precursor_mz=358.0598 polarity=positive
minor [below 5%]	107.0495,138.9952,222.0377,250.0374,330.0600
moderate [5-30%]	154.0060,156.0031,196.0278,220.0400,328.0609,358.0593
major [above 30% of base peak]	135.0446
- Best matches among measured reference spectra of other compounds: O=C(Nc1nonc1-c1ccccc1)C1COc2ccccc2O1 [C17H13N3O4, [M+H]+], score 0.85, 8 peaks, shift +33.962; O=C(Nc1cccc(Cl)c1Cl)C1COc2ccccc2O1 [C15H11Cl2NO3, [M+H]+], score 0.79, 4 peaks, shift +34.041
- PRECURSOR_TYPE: [M+H]+
- Possible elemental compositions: C9H14Cl2FN7O3 (+1.7 ppm), C20H11ClF3N (-1.9 ppm), C17H12ClN3O4 (+2.5 ppm), C7H19Cl2FN5O4P (-2.9 ppm), C13H14ClFN5O2P (-9.1 ppm); 130 CHNOPSFCl formulas within 10 ppm
- Which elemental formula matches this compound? C17H12ClN3O4
- Identify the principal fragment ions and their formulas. 250.0374 C11H9ClN3O2+, 196.0278 C8H7ClN3O+, 135.0446 C8H7O2+, 107.0495 C7H7O+
- What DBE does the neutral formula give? 13
- Tentative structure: O=C(Nc1nonc1-c1ccc(Cl)cc1)C1COc2ccccc2O1
- Which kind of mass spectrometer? Bruker timsTOF Pro 2
- Collision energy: 20 eV
- Collision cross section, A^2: 172.7
